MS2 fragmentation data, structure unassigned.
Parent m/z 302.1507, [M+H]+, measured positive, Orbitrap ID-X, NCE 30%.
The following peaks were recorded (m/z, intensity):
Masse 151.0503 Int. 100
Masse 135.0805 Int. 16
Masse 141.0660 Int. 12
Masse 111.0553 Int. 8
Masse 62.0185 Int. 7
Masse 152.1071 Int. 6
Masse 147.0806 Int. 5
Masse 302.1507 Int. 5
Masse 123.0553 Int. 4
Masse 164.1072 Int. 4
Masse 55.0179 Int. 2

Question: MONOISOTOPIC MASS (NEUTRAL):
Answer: 301.1426
Question: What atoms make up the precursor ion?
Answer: C16H20N3O3+
Question: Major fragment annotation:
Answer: 152.1071 C9H14NO+; 151.0503 C7H7N2O2+; 147.0806 C10H11O+; 135.0805 C9H11O+; 111.0553 C5H7N2O+
Question: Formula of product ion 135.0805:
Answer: C9H11O+
Question: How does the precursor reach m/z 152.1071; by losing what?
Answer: C7H6N2O2
Question: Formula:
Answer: C16H19N3O3
Question: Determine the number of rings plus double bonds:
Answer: 9
Question: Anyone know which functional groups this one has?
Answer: amide; methoxy; benzene ring; pyrimidine
Question: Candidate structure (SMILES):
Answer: COc1ccccc1CCNC(=O)Cn1cnc(C)cc1=O
